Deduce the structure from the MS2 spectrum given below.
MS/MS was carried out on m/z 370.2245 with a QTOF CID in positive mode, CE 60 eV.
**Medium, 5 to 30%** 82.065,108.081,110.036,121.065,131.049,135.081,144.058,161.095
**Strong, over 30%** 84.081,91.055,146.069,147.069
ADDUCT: [M+H]+
FORMULA: C20H27N5O2
SMILES: COc1ccccc1C1CCCN1C(=O)c1nnn(C2CCNCC2)c1C
NAME: 4-{4-[2-(2-methoxyphenyl)pyrrolidine-1-carbonyl]-5-methyl-1H-1,2,3-triazol-1-yl}piperidine
